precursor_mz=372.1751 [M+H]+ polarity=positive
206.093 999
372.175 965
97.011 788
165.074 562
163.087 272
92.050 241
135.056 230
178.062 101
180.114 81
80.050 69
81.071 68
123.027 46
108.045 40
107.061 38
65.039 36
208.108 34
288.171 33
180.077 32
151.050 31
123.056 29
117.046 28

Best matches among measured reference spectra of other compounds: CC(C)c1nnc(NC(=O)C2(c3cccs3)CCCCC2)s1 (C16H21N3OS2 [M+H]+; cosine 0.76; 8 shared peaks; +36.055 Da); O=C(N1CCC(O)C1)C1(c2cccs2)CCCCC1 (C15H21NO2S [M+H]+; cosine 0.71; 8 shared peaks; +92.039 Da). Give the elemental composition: C20H25N3O2S. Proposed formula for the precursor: C20H26N3O2S+. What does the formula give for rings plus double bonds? 10. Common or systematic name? 3-ethyl-7-[1-(thiophen-2-yl)cyclohexanecarbonyl]-3H,4H,5H,6H,7H,8H-pyrido[3,4-d]pyrimidin-4-one. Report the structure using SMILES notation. C1CN(C(=O)C2(c3cccs3)CCCCC2)Cc2ncn(CC)c(=O)c21. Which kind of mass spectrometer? Bruker timsTOF Pro 2. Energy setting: 20/40/60 eV combined. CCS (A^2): 185.9.
